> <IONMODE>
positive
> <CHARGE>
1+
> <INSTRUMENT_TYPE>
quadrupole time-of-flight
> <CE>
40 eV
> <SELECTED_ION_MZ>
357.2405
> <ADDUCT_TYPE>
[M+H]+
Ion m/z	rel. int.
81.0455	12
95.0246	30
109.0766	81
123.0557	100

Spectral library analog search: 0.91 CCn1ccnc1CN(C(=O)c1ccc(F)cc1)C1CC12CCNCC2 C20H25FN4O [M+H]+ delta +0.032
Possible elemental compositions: C18H32F4O2 (-1.7 ppm), C19H28N6O (+2.1 ppm), C13H30F2N6O3 (-4.3 ppm), C24H30F2 (+4.7 ppm), C14H34FN4O3P (-5.7 ppm); 26 CHNOPSFCl formulas within 10 ppm
State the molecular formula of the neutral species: C19H28N6O
Elucidated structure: CCn1cc(C(=O)N(Cc2nccn2CC)C2CC23CCNCC3)cn1
